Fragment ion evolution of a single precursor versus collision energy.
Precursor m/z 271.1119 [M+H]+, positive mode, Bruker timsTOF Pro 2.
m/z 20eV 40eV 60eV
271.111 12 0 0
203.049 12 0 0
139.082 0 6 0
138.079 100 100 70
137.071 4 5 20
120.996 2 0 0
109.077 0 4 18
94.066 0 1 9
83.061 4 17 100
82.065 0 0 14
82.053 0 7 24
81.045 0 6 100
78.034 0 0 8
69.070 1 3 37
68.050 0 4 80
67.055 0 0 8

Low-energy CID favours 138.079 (C7H10N2O+), whereas high-energy CID favours 81.045 (C4H5N2+).
1. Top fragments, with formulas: 203.049 C7H11N2O3S+, 138.079 C7H10N2O+, 137.071 C7H9N2O+, 109.077 C6H9N2+, 83.061 C4H7N2+, 82.053 C4H6N2+, 81.045 C4H5N2+, 69.070 C5H9+
2. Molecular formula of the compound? C12H18N2O3S
3. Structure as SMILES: CC(c1nc(C2CC2)no1)S(=O)(=O)C1CCCC1
